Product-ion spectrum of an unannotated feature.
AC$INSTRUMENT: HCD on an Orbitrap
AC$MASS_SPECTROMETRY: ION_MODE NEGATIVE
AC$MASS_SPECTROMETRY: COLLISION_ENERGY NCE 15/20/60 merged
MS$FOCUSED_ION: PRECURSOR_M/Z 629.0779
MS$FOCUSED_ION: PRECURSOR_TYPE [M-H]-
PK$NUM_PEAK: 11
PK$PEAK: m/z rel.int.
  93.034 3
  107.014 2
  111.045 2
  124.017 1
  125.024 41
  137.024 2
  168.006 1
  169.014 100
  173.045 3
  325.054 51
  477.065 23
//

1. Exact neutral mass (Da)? 630.0857
2. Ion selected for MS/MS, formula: C28H21O17-
3. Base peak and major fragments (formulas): 477.065 C21H17O13-, 169.014 C7H5O5-, 125.024 C6H5O3-
4. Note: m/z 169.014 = C7H5O5-
5. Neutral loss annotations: C7H4O4 (a galloyl unit) to 477.065
6. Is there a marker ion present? 169.014 = gallate
7. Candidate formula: C28H22O17
8. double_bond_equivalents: 18
9. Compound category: Phenylpropanoids and polyketides > Depsides and depsidones
10. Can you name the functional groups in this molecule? carboxylic acid; ester; phenol; alcohol; benzene ring
11. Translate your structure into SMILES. C(=O)(Oc1cc(C(=O)OC2CC(C(=O)O)=CC(O)C2O)cc(O)c1O)c1cc(O)c(O)c(OC(=O)c2cc(O)c(O)c(O)c2)c1
